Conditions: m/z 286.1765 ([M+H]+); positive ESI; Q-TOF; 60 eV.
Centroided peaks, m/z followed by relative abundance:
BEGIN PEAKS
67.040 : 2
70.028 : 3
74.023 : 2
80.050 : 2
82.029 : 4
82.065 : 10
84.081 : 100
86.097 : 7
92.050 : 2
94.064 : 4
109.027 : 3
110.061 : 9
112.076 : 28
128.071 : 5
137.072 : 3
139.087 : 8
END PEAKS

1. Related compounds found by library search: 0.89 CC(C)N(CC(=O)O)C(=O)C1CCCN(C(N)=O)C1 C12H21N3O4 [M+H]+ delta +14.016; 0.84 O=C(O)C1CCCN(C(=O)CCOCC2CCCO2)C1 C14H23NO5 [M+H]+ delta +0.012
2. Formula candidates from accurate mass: C13H23N3O4 (+1.3 ppm), C8H24ClN7O2 (+4.3 ppm), C14H24FN3S (+6.1 ppm), C13H23F4NO (-8.3 ppm), C13H24ClN5 (-9.8 ppm); 13 CHNOPSFCl formulas within 10 ppm
3. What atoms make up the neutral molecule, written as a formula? C13H23N3O4
4. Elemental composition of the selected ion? C13H24N3O4+
5. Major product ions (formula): 112.076 C6H10NO+; 84.081 C5H10N+; 82.065 C5H8N+
6. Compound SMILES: CCC(C)C(NC(=O)C1CCCN(C(N)=O)C1)C(=O)O
